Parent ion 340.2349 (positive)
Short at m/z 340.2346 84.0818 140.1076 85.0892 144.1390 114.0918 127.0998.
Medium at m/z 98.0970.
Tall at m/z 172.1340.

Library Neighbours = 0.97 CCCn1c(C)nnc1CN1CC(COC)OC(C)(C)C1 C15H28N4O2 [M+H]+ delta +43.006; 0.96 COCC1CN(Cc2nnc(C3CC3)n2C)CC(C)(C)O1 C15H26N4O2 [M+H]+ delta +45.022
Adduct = [M+H]+
Formula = C16H29N5O3
Precursor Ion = C16H30N5O3+
Rdbe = 5
Groups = methoxy; tertiary amine; morpholine
Smiles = C1(COC)CN(Cc2nnnn2CC2CCOCC2)CC(C)(C)O1
Instrument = Bruker timsTOF Pro 2
Collision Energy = 20/40/60 eV combined
Ccs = 185.8
